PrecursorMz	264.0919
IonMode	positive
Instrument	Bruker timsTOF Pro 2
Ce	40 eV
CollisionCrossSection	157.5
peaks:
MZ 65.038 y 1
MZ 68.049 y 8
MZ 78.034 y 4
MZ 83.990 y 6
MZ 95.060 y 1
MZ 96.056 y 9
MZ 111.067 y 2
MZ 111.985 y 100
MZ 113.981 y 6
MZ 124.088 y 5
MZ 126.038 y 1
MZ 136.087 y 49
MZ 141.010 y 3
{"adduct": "[M+H]+", "formula": "C11H13N5OS", "smiles": "Cc1nnc(CNC(=O)c2cscn2)n1C1CC1"}
